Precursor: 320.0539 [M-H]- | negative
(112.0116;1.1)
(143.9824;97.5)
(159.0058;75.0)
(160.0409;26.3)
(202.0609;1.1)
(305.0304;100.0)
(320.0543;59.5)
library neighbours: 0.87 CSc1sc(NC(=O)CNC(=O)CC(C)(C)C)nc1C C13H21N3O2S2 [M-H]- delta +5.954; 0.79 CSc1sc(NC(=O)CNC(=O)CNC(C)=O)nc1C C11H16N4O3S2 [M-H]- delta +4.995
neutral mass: 321.0606
formula: C14H15N3O2S2
neutral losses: CH3 (a methyl radical) to 305.0304
groups: amide; thioether; benzene ring; thiazole
smiles: CSc1sc(NC(=O)CNC(=O)c2ccccc2)nc1C
instrument: Bruker timsTOF Pro 2
collision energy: 20 eV
ccs: 179.3
